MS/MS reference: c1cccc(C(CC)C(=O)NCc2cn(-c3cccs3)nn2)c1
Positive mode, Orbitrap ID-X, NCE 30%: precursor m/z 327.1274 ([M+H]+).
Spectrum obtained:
  91.054 28 "C7H7+"
  109.011 3
  119.086 42 "C9H11+"
  136.022 100
  153.048 10
  154.032 5
  181.054 19 "C7H9N4S+"
